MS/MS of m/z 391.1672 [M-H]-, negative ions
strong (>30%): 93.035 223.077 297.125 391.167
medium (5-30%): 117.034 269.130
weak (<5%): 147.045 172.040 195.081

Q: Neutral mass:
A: 392.1736
Q: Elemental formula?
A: C23H24N2O4
Q: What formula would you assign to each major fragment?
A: 297.125 C17H17N2O3-; 269.130 C16H17N2O2-; 223.077 C15H11O2-; 117.034 C8H5O-; 93.035 C6H5O-
Q: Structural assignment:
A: CCC(=O)N1CCC(NC(=O)c2oc3ccccc3c2COc2ccccc2)C1
Q: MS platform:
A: Bruker timsTOF Pro 2
Q: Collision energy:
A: 20 eV
Q: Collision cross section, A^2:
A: 202.1
